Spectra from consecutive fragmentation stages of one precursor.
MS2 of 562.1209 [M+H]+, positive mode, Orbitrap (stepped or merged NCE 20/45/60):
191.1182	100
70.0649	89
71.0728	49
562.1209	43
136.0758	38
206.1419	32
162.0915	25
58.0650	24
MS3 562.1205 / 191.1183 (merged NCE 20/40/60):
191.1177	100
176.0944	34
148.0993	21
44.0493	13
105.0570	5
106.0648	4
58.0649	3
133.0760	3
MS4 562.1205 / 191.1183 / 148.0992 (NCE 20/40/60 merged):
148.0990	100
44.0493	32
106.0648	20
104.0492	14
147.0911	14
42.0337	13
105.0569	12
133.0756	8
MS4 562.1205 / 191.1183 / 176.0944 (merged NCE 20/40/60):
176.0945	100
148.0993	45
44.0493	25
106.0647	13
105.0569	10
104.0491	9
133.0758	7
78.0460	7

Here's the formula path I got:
C23H29BrN7O3S+, minus C12H14BrN5O2S gives C11H15N2O+, minus C2H3O gives C9H12N2+
C23H29BrN7O3S+, minus C12H14BrN5O2S gives C11H15N2O+, minus CH3 gives C10H12N2O+
Question: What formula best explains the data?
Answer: C23H28BrN7O3S
Question: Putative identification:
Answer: ALK inhibitor 1
Question: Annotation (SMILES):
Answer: CNS(=O)(=O)c1ccccc1Nc1nc(Nc2ccc(N3CCN(C)CC3)cc2OC)ncc1Br
